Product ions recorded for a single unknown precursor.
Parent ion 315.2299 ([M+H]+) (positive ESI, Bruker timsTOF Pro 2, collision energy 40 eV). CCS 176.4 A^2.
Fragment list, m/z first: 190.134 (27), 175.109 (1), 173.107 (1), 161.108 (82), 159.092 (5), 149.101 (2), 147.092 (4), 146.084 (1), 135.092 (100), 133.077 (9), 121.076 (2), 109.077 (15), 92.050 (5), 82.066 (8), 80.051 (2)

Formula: C17H26N6
Smiles: C1CN(c2cc(C)ccn2)CCN1Cc1nnc(C)n1CCC
